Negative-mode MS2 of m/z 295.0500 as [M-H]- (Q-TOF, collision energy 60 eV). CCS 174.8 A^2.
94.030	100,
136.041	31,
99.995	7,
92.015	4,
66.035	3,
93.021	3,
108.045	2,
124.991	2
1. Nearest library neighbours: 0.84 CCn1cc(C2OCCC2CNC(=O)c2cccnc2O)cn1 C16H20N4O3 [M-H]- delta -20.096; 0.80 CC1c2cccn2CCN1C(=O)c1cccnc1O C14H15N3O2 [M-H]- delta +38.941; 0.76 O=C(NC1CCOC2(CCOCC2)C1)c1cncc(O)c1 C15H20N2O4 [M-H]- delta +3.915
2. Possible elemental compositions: C13H19Cl2FS (+1.4 ppm), C12H13FN4S2 (+2.4 ppm), C13H13ClN2O4 (+3.0 ppm), C9H17N2O5PS (-7.8 ppm), C7H11F2N6O3P (-8.6 ppm); 60 CHNOPSFCl formulas within 10 ppm
3. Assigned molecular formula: C13H13ClN2O4
4. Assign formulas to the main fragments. 136.041 C7H6NO2-, 99.995 C4H3ClN-, 94.030 C5H4NO-
5. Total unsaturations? 8
6. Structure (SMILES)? COC(=O)c1cc(CNC(=O)c2cc(Cl)c[nH]2)oc1C
